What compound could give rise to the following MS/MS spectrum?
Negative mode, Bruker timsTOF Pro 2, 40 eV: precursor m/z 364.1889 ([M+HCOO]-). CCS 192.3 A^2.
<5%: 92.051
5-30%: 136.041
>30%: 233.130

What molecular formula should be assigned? C17H25N3O3. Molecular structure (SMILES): CC(C)NC(=O)Nc1cccc(C(=O)N2CCOCC2(C)C)c1. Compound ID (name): 1-[3-(3,3-dimethylmorpholine-4-carbonyl)phenyl]-3-(propan-2-yl)urea.
